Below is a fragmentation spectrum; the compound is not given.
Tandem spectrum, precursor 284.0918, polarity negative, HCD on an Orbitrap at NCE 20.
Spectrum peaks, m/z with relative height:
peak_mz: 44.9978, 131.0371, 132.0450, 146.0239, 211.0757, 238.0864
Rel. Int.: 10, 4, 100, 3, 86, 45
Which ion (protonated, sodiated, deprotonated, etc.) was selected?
[M+HCOO]-
neutral_monoisotopic_mass:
239.0946
Anyone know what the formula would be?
C15H13NO2
double_bond_equivalents:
10
What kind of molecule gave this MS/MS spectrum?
Stilbenes
Which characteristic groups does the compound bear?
phenol; nitrile; benzene ring
Structural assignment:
N#CC(Cc1ccc(O)cc1)c1ccc(O)cc1
